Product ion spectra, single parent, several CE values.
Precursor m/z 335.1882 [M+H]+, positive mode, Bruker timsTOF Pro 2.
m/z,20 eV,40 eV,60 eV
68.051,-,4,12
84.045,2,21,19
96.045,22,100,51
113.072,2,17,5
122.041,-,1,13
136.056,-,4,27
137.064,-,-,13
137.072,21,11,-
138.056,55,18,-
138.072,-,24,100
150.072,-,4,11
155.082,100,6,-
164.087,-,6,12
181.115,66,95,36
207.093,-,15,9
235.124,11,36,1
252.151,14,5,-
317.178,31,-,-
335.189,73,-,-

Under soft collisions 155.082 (C7H11N2O2+) leads; under hard collisions 138.072 (C8H9FN+) leads.
FRAGMENTS	317.178 C17H22FN4O+, 252.151 C13H19FN3O+, 235.124 C13H16FN2O+, 207.093 C11H12FN2O+, 181.115 C10H14FN2+, 164.087 C10H11FN+, 155.082 C7H11N2O2+, 150.072 C9H9FN+
FORMULA	C17H23FN4O2
SMILES	NC1(C(=O)NCCC(=O)N2CCN(c3ccc(F)cc3)CC2)CC1
NAME	1-amino-N-{3-[4-(4-fluorophenyl)piperazin-1-yl]-3-oxopropyl}cyclopropane-1-carboxamide
